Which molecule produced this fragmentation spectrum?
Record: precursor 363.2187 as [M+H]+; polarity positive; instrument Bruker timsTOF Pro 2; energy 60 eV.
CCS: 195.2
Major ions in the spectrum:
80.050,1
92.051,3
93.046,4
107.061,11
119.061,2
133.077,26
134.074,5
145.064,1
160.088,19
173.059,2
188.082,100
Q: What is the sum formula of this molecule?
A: C22H26N4O
Q: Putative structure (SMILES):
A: Cc1ccc(C2CC(C)N(C(=O)c3c(C)nn4c(C)cc(C)nc34)C2)cc1
